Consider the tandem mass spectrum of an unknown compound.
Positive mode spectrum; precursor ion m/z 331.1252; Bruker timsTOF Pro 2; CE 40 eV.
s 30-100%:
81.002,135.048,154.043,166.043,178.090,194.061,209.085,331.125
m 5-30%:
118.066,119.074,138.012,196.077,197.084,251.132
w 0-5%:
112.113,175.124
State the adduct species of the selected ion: [M+H]+. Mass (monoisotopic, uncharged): 330.1169. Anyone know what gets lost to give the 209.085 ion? C4H10O2S. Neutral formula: C15H23ClN2O2S. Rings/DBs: 5. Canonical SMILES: CC(CN1CCN(c2ccc(Cl)cc2)CC1)CS(C)(=O)=O.
